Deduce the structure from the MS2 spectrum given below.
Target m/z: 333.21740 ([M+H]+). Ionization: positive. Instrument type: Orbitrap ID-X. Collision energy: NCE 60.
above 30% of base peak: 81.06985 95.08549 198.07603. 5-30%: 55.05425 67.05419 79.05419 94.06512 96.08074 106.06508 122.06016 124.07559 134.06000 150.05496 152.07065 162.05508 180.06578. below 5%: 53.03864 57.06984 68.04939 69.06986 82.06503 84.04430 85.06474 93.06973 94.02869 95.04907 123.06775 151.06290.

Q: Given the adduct [M+H]+, what is the neutral mass? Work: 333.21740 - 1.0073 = 332.2101 Da.
Within 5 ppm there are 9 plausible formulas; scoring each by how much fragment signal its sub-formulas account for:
C19H28N2O3 +0.4 ppm, 84%
C12H28N8OS -1.7 ppm, 71%
C14H29ClN6O +3.0 ppm, 71%
C13H29N6O2P +3.5 ppm, 74%
m/z 180.06578 -> C9H10NO3+ (from C19H28N2O3); no match within C13H29N6O2P.
Fragment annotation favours C19H28N2O3, with a +0.4 ppm error and RDBE of 7.
The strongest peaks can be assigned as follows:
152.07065 C8H10NO2+, loss of C11H19NO
150.05496 C8H8NO2+, loss of C11H21NO
106.06508 C7H8N+, loss of C12H21NO3
96.08074 C6H10N+, loss of C13H19NO3
95.08549 C7H11+, loss of C12H18N2O3
94.06512 C6H8N+, loss of C13H21NO3
81.06985 C6H9+, loss of C13H20N2O3
79.05419 C6H7+, loss of C13H22N2O3
67.05419 C5H7+, loss of C14H22N2O3
Output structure C1COCCC1c1nc(C(=O)NC2CCC3CCCCC3C2)co1, formula C19H28N2O3.
Isomeric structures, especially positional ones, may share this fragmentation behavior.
